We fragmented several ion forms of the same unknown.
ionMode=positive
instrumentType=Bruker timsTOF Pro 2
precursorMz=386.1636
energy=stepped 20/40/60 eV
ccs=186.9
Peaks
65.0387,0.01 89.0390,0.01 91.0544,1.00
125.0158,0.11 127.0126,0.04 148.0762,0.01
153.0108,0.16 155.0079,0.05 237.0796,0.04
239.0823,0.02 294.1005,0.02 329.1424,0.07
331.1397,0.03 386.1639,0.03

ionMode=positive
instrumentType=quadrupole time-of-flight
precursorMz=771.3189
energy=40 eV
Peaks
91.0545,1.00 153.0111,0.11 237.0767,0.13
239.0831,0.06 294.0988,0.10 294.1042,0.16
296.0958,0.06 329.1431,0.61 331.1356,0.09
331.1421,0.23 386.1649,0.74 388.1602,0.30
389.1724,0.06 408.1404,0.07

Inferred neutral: 385.1563 from 386.1636 as [M+H]+, 385.1558 from 771.3189 as [2M+H]+
Formula: C21H24ClN3O2
Fragments: from the [M+H]+ precursor, 237.0796 C12H14ClN2O+; 153.0108 C8H6ClO+; 125.0158 C7H6Cl+; 91.0544 C7H7+
Smiles: Cc1ccc(Cl)cc1C(=O)N1CCN(C(=O)N(C)Cc2ccccc2)CC1
Name: N-benzyl-4-(5-chloro-2-methylbenzoyl)-N-methylpiperazine-1-carboxamide
